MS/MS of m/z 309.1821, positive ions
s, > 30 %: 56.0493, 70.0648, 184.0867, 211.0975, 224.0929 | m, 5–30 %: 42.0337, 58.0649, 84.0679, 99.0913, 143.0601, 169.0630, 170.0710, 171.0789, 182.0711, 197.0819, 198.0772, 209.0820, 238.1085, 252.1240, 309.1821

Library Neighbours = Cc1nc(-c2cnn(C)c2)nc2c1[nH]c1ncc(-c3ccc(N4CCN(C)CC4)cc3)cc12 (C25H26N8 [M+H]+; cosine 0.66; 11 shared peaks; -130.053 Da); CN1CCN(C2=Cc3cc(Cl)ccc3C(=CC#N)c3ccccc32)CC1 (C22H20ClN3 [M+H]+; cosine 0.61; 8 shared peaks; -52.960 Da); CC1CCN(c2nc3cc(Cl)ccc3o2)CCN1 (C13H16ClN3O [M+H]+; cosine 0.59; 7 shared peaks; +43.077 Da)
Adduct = [M+H]+
Candidate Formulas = C9H21F5N6 (+0.1 ppm), C17H20N6 (-0.4 ppm), C15H29ClO4 (-2.0 ppm); 13 CHNOPSFCl formulas within 5 ppm
Formula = C17H20N6
Precursor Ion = C17H21N6+
Smiles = CN1CCN(c2cc3c(nn2)N2CCN3c3ccccc32)CC1
Instrument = Orbitrap ID-X
Collision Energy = NCE 60%
